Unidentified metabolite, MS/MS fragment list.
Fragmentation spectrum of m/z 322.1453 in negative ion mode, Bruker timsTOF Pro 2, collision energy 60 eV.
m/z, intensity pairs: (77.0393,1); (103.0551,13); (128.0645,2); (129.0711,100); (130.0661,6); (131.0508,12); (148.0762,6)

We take [M-H]-, so the intact neutral weighs 322.1453 + 1.0073 = 323.1526 Da.
Accurate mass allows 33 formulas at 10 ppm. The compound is C20H21NO3 (+1.3 ppm, 11 rings plus double bonds).
Interpreting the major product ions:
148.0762 C9H10NO-, loss of C11H10O2
131.0508 C9H7O-, loss of C11H13NO2
130.0661 C9H8N-, loss of C11H12O3
129.0711 C10H9-, loss of C10H11NO3
103.0551 C8H7-, loss of C12H13NO3
Assign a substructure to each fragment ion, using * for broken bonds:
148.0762 *NC(=O)CCc1ccc(*)cc1
130.0661 *NC1(*)Cc2ccccc2C1
129.0711 *C1(C)Cc2ccccc2C1
So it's CC1(NC(=O)CCc2ccc(C(=O)O)cc2)Cc2ccccc2C1, which fits C20H21NO3.
